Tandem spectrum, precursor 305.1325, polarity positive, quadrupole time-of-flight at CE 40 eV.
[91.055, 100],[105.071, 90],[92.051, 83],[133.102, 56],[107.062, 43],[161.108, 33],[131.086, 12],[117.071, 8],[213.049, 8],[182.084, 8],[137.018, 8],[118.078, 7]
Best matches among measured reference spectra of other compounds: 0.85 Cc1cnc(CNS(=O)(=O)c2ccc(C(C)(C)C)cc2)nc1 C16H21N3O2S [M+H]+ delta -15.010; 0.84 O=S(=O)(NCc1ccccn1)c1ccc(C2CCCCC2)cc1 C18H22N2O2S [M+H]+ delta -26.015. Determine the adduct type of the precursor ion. [M+H]+. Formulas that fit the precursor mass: C10H19F3N2O5 (+2.0 ppm), C16H20N2O2S (+2.2 ppm), C21H17FO (-3.7 ppm), C17H21O3P (+7.9 ppm); 42 CHNOPSFCl formulas within 10 ppm. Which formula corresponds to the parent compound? C16H20N2O2S. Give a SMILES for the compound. CCC(C)c1ccc(S(=O)(=O)NCc2ccccn2)cc1. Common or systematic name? 4-(butan-2-yl)-N-[(pyridin-2-yl)methyl]benzene-1-sulfonamide.
